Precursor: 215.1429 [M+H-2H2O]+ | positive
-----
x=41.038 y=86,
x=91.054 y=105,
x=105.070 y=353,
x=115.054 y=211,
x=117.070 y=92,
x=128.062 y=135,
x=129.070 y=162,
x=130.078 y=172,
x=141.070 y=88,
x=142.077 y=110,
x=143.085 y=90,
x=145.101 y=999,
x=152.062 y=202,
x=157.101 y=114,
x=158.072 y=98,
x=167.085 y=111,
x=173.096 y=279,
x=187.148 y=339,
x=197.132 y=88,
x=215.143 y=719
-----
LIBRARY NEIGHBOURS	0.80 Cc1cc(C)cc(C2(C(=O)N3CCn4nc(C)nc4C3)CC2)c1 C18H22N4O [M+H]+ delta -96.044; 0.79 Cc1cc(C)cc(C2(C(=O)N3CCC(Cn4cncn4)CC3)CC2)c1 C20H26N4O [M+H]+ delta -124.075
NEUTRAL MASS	250.1569
FORMULA	C15H22O3
CLASS	Lipids and lipid-like molecules / Prenol lipids
NP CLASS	Terpenoids > Sesquiterpenoids
NAME	Procurcumadiol
SMILES	CC1=CC(=O)C(=C(C)C)CC2(O)C1CCC2(C)O
REPORTED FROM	Curcuma phaeocaulis, Curcuma longa
INSTRUMENT	Orbitrap ID-X, MSn scans merged into one pseudo-MS2
COLLISION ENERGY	stepped or merged NCE 20/30/40/60
